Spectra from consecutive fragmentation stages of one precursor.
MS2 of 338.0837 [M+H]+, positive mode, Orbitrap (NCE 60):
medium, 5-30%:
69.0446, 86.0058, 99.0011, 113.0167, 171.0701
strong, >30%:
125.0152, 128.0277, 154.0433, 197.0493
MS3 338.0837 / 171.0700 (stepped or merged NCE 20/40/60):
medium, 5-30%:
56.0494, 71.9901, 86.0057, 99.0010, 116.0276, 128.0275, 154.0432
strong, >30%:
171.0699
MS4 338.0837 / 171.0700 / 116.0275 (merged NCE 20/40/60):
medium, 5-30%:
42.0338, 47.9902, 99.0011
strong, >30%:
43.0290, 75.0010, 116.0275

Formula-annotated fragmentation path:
C14H17ClN5OS+, minus C8H6ClNO gives C6H11N4S+, minus C3H5N gives C3H6N3S+
{"formula": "C14H16ClN5OS", "smiles": "Cc1nnc(N2CC(NC(=O)NCc3ccc(Cl)cc3)C2)s1", "name": "1-[(4-Chlorophenyl)methyl]-3-[1-(5-methyl-1,3,4-thiadiazol-2-yl)azetidin-3-yl]urea"}
